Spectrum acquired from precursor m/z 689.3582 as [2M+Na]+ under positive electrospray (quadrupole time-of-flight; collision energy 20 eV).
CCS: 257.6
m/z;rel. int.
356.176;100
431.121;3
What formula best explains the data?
C18H24FN3O2
